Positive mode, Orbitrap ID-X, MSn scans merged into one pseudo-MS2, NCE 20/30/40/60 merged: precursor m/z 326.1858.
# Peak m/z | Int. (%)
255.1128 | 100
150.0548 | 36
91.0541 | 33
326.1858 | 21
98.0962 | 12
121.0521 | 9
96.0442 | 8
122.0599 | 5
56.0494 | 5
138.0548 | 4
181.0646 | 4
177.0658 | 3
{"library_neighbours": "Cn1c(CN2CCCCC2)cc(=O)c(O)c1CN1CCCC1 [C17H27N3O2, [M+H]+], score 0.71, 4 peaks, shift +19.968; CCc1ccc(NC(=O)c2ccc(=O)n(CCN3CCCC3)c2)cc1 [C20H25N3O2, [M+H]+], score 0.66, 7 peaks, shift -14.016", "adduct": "[M+H]+", "candidate_formulas": "C11H27N5O4S (+0.5 ppm), C19H23N3O2 (-1.5 ppm), C10H25FN7O2P (-1.9 ppm); 13 CHNOPSFCl formulas within 5 ppm", "formula": "C19H23N3O2", "fragments": "255.1128 C15H15N2O2+, 150.0548 C8H8NO2+, 91.0541 C7H7+", "neutral_losses": "C4H9N (pyrrolidine) to 255.1128", "smiles": "O=C(NCc1ccccc1)c1ccc(=O)n(CCN2CCCC2)c1", "name": "N-BENZYL-6-OXO-1-[2-(PYRROLIDIN-1-YL)ETHYL]-1,6-DIHYDROPYRIDINE-3-CARBOXAMIDE"}
